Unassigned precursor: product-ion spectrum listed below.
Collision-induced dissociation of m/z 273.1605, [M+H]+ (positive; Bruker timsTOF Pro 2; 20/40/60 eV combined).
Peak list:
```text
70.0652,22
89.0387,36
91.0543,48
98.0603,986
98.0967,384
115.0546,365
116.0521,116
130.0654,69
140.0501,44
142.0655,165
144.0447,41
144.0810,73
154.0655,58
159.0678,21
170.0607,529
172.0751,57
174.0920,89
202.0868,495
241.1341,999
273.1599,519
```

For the [M+H]+ case the neutral comes to 273.1605 - 1.0073 = 272.1532 Da.
10 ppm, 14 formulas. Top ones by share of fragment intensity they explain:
C7H22FN6O2P +2.3 ppm, 73%
C16H20N2O2 +2.7 ppm, 96%
C9H17FN8O +8.4 ppm, 55%
Fragment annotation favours C16H20N2O2, with a +2.7 ppm error and RDBE of 8.
Top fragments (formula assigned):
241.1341 C15H17N2O+, loss of methanol (CH4O)
202.0868 C12H12NO2+, loss of pyrrolidine (C4H9N)
174.0920 C11H12NO+, loss of C5H9NO
170.0607 C11H8NO+, loss of C5H13NO
142.0655 C10H8N+, loss of C6H13NO2
115.0546 C9H7+, loss of C7H14N2O2
98.0603 C5H8NO+, loss of C11H13NO
Everything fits 1-(2-methoxyethyl)-2-(pyrrolidine-1-carbonyl)-1H-indole, C16H20N2O2, SMILES COCCn1c(C(=O)N2CCCC2)cc2ccccc21.
